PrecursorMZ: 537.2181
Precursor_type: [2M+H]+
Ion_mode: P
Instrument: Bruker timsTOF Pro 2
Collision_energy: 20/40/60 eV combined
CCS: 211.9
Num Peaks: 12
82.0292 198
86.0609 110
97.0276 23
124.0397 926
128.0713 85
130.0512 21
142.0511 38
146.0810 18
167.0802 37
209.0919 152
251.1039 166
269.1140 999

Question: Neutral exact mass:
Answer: 268.1059
Question: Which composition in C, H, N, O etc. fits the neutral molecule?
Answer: C12H16N2O5
Question: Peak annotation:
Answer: 269.1140 C12H17N2O5+, 251.1039 C12H15N2O4+, 209.0919 C10H13N2O3+, 124.0397 C6H6NO2+, 82.0292 C4H4NO+
Question: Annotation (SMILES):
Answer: Cc1noc(C)c1C(=O)N1CCOCC1CC(=O)O
Question: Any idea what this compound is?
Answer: 2-[4-(3,5-dimethyl-1,2-oxazole-4-carbonyl)morpholin-3-yl]acetic acid
